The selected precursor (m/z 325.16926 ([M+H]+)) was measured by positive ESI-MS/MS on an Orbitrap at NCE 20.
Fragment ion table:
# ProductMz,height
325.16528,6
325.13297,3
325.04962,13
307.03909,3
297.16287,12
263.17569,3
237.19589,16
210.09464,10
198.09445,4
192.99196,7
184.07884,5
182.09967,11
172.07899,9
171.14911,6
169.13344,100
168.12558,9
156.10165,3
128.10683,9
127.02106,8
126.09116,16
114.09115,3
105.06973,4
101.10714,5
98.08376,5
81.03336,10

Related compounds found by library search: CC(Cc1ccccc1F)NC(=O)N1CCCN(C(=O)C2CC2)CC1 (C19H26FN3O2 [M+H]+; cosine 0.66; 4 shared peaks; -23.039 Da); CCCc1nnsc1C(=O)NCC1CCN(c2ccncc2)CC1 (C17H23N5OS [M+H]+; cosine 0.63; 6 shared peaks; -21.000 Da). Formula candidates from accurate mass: C15H24N4O2S (0.0 ppm), C15H30ClO3P (-0.4 ppm), C13H26FN2O4P (+1.7 ppm), C12H25FN4O3S (-3.6 ppm), C10H19F3N8O (-4.3 ppm); 14 CHNOPSFCl formulas within 5 ppm. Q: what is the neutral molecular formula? C15H24N4O2S. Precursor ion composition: C15H25N4O2S+. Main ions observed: 169.13344 C9H17N2O+; 126.09116 C7H12NO+; 81.03336 C5H5O+. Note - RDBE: 6. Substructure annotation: amide, tertiary amine. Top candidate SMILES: CCCc1nnsc1C(=O)N1CCCN(C2CCOC2)CC1.
